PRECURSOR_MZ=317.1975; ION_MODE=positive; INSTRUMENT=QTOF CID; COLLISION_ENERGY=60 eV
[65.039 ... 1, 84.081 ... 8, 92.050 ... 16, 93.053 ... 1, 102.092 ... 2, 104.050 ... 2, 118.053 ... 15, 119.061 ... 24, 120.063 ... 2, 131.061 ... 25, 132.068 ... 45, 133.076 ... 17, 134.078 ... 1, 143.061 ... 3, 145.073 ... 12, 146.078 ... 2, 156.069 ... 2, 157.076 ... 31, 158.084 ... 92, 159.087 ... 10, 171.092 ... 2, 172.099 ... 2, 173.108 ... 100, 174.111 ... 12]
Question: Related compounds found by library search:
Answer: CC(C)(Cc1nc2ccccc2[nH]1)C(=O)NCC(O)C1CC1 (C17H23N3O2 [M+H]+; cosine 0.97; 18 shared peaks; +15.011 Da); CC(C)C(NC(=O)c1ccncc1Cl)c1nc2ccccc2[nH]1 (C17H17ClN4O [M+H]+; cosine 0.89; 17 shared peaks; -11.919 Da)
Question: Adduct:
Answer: [M+H]+
Question: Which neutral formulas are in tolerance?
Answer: C9H26ClFN8O (0.0 ppm), C17H24N4O2 (+0.9 ppm), C14H28ClF3N2 (+2.9 ppm), C15H29N2O3P (-4.3 ppm), C17H29FO2S (+9.5 ppm); 19 CHNOPSFCl formulas within 10 ppm
Question: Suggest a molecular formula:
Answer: C17H24N4O2
Question: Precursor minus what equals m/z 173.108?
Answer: C6H12N2O2
Question: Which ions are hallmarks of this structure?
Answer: 84.081 = tetrahydropyridinium (piperidine type)
Question: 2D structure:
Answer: CC(C)C(NC(=O)N1CCCC(O)C1)c1nc2ccccc2[nH]1
